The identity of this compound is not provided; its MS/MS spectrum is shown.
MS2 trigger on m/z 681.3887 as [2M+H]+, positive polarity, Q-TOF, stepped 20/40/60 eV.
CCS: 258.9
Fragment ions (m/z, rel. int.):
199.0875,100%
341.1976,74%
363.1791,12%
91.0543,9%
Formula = C19H24N4O2
Groups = amide, lactam, benzene ring, pyrazole
Smiles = C1CC(NC(=O)c2cnn(Cc3ccccc3)c2C)C(C)(C)NC1=O
